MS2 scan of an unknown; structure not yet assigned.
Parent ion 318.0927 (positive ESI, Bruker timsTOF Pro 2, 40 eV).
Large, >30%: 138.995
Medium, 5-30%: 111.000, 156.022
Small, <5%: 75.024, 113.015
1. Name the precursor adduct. [M+H]+
2. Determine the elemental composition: C14H20ClNO3S
3. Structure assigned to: 3-chloro-N-(2-ethyl-2-methanesulfonylbutyl)benzamide
4. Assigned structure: C(NC(=O)c1cccc(Cl)c1)C(CC)(CC)S(C)(=O)=O
